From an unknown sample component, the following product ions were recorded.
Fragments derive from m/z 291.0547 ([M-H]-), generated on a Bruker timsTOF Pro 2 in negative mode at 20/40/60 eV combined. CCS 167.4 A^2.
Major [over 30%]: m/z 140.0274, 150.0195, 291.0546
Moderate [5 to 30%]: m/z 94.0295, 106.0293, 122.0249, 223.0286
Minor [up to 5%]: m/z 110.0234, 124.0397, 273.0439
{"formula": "C14H13ClN2O3", "smiles": "Cc1cc(Cl)ccc1NC(=O)CNC(=O)c1ccoc1"}
